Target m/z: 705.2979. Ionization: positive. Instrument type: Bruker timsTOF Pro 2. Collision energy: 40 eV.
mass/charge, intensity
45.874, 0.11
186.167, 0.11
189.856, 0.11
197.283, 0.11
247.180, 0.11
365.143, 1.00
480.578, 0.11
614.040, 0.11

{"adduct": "[2M+Na]+", "formula": "C19H20FN3O2", "precursor_ion": "C38H40F2N6NaO4+"}
